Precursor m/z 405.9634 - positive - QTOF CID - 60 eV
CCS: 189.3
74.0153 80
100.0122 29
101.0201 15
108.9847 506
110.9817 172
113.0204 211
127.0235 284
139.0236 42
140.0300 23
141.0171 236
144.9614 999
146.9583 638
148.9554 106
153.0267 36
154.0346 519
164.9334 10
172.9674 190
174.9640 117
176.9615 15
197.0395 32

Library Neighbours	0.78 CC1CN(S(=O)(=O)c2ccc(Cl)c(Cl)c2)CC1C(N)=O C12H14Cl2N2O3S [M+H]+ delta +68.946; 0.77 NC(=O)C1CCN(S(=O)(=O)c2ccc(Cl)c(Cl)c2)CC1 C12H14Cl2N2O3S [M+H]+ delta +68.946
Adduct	[M+H]+
Neutral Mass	404.9553
Formula	C14H7Cl2F2N3O3S
Precursor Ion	C14H8Cl2F2N3O3S+
Smiles	O=S(=O)(Nc1nnc(-c2ccc(F)c(F)c2)o1)c1cc(Cl)cc(Cl)c1
Name	3,5-dichloro-N-[5-(3,4-difluorophenyl)-1,3,4-oxadiazol-2-yl]benzene-1-sulfonamide
